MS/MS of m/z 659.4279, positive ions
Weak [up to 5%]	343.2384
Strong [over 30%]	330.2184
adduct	[2M+H]+
formula	C19H27N3O2
precursor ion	C38H55N6O4+
instrument	Bruker timsTOF Pro 2
collision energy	20 eV
ccs	260.4
